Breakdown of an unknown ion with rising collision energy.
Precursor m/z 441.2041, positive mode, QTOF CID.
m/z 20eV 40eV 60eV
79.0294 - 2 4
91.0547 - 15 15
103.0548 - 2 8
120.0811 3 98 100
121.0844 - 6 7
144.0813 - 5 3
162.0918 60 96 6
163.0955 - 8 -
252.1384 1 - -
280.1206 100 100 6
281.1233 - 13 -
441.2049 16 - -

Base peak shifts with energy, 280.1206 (C15H14N5O+) first, then 120.0811 (C8H10N+) at the top of the ramp.
{"adduct": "[M+H]+", "fragments": "280.1206 C15H14N5O+; 162.0918 C10H12NO+; 120.0811 C8H10N+; 91.0547 C7H7+", "formula": "C25H24N6O2", "smiles": "CC(=O)Nc1cccc(C(C)N(Cc2ccccc2)C(=O)c2ccc(-n3ccnc3)nn2)c1"}
